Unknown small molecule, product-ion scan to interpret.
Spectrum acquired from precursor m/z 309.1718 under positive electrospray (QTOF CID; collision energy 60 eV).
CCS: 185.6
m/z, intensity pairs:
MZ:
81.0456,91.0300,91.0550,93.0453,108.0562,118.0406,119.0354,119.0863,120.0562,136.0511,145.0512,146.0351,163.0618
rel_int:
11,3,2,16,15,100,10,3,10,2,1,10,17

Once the [M+H]+ adduct is accounted for, M = 309.1718 - 1.0073 = 308.1645 Da.
Mass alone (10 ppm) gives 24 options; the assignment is C18H20N4O, error +2.6 ppm, RDBE 11.
The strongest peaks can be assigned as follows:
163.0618 C7H7N4O+, loss of C11H14
146.0351 C7H4N3O+, loss of C11H17N
120.0562 C6H6N3+, loss of C12H15NO
119.0863 C9H11+, loss of C9H10N4O
118.0406 C6H4N3+, loss of C12H17NO
Each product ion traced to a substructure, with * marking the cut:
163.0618 *NC(=O)c1ccc2nncn2c1
146.0351 *C(=O)c1ccc2nncn2c1
120.0562 *c1ccc2nncn2c1
119.0863 *c1ccc(C(*)(C)C)cc1
Compound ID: N-[2-(4-ethylphenyl)propan-2-yl]-[1,2,4]triazolo[4,3-a]pyridine-6-carboxamide; molecular formula C18H20N4O; SMILES CCc1ccc(C(C)(C)NC(=O)c2ccc3nncn3c2)cc1
